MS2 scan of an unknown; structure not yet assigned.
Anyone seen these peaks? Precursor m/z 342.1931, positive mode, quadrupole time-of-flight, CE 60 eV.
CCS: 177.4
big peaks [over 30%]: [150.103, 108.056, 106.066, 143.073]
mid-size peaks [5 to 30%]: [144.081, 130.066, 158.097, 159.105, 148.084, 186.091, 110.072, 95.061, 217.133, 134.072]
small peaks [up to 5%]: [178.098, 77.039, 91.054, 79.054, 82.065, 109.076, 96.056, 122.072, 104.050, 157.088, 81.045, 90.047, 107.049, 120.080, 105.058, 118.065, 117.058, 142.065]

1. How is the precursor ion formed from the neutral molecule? [M+H]+
2. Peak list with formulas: 150.103 C8H12N3+, 108.056 C5H6N3+, 106.066 C7H8N+
3. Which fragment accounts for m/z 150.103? C8H12N3+
4. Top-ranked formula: C18H23N5O2
5. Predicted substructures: amide; lactam; aniline nitrogen; benzene ring; pyrazole
6. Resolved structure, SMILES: CNC(=O)Cc1ccc(NC2CCCN(c3cnn(C)c3)C2=O)cc1
7. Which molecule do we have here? N-methyl-2-(4-{[1-(1-methyl-1H-pyrazol-4-yl)-2-oxopiperidin-3-yl]amino}phenyl)acetamide
